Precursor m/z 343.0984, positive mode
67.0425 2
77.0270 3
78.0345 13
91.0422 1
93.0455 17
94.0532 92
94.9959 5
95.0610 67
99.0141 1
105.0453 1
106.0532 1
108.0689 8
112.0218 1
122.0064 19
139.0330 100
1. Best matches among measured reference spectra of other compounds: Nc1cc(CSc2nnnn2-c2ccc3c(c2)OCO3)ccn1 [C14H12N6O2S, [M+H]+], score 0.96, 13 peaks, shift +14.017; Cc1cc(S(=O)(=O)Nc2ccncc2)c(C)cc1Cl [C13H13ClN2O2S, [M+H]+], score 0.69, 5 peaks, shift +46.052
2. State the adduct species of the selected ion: [M+H]+
3. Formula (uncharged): C15H14N6O2S
4. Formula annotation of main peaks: 139.0330 C6H7N2S+; 122.0064 C6H4NS+; 108.0689 C6H8N2+; 95.0610 C5H7N2+; 94.0532 C5H6N2+; 93.0455 C5H5N2+; 78.0345 C5H4N+
5. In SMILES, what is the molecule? n1nnn(-c2ccc3c(c2)OCCO3)c1SCc1ccnc(N)c1
6. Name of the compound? 4-({[1-(2,3-dihydro-1,4-benzodioxin-6-yl)-1H-1,2,3,4-tetrazol-5-yl]sulfanyl}methyl)pyridin-2-amine
7. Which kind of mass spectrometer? Bruker timsTOF Pro 2
8. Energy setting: 60 eV
9. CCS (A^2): 189.1
